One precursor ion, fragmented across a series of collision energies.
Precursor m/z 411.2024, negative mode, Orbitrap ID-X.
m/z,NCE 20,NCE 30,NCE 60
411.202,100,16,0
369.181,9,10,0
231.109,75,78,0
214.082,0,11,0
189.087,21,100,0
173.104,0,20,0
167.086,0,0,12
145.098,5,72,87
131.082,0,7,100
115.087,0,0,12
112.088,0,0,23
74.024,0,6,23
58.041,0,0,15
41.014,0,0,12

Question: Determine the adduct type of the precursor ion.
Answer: [M-H]-
Question: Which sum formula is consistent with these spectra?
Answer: C22H28N4O4
Question: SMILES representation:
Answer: c1cccc(C(COCC(=O)NC(CCCN=C(N)N)C(=O)O)c2ccccc2)c1
